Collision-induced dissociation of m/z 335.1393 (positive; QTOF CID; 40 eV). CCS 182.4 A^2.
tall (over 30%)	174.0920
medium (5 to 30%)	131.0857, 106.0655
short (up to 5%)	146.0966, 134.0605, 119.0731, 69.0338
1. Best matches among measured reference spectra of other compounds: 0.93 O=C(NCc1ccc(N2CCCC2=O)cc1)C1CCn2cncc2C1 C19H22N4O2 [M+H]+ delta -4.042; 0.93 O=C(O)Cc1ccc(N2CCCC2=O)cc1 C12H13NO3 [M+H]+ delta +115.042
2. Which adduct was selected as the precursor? [M+H-CH3OH]+
3. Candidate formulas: C21H22N2O4 (+0.8 ppm), C14H28ClN4O3P (-1.4 ppm), C22H23FN2S (+4.5 ppm), C11H24Cl2N10 (+5.4 ppm), C16H25ClF6 (+9.1 ppm); 81 CHNOPSFCl formulas within 10 ppm
4. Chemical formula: C21H22N2O4
5. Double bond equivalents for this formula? 12
6. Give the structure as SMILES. COC(=O)c1c(C)cccc1NC(=O)Cc1ccc(N2CCCC2=O)cc1
